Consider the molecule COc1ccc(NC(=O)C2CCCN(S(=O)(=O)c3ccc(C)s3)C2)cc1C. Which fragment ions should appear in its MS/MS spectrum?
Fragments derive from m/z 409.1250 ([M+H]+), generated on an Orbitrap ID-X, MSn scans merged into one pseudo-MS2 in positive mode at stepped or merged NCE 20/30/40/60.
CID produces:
strong (>30%): 53.0386 [C4H5+] 85.0106 [C4H5S+] 97.0106 [C5H5S+] 113.0055 160.9726 [C5H5O2S2+] 189.9991 [C6H8NO2S2+] 192.0842 244.0462 [C10H14NO2S2+]
medium (5-30%): 41.0386 [C3H5+] 44.0495 [C2H6N+] 44.9794 58.9950 69.0335 [C4H5O+] 125.0056 137.0419 272.0413 [C11H14NO3S2+]
